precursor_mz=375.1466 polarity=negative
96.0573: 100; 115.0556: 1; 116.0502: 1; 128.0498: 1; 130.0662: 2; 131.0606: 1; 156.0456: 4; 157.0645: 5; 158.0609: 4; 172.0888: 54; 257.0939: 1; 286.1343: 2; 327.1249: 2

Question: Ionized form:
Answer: [M-H]-
Question: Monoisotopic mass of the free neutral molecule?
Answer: 376.1535
Question: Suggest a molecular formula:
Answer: C21H20N4O3
Question: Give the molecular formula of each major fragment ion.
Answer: 172.0888 C10H10N3-; 158.0609 C10H8NO-; 156.0456 C10H6NO-; 96.0573 C4H6N3-
Question: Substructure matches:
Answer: carboxylic acid; amide; benzene ring
Question: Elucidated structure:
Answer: Cc1nc(C)n(-c2ccc(C(=O)N3Cc4ccccc4CC3C(=O)O)cc2)n1
Question: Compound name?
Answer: 2-[4-(3,5-dimethyl-1H-1,2,4-triazol-1-yl)benzoyl]-1,2,3,4-tetrahydroisoquinoline-3-carboxylic acid
Question: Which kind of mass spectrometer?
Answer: Bruker timsTOF Pro 2
Question: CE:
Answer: 60 eV
Question: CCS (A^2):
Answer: 201.4
